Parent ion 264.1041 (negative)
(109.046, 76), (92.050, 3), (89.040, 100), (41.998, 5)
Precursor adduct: [M-H]-. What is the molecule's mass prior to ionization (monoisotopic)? 265.1114. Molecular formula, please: C14H16FNO3. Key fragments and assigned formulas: 109.046 C7H6F-, 89.040 C7H5-, 41.998 CNO-. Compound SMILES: c1cc(C)cc(F)c1C(=O)N1CCC(C)(C(=O)O)C1. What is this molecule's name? 1-(2-fluoro-4-methylbenzoyl)-3-methylpyrrolidine-3-carboxylic acid. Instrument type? Orbitrap ID-X. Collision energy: NCE 60.
